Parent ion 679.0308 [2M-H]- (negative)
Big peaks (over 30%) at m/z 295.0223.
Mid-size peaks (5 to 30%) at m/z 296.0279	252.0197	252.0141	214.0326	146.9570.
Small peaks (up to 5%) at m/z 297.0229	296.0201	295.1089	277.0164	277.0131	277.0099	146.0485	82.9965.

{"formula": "C13H12N2O5S2", "fragments": "146.9570 C4H3O2S2-", "smiles": "Cc1cccc(C(N)=O)c1NS(=O)(=O)c1csc(C(=O)O)c1", "instrument": "Bruker timsTOF Pro 2", "collision_energy": "60 eV", "ccs": "228.1"}
